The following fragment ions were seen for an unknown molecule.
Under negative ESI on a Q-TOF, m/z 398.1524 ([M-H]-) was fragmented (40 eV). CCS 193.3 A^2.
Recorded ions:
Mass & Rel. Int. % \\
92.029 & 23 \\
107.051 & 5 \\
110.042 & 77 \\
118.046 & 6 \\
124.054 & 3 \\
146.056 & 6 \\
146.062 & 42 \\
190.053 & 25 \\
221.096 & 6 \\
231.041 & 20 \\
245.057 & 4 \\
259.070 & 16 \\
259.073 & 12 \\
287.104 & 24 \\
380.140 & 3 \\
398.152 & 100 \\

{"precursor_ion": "C21H21FN3O4-", "formula": "C21H22FN3O4", "rdbe": "12", "smiles": "COc1cccc(C(=O)NCC(=O)N(C)C2CCN(c3ccccc3F)C2=O)c1"}
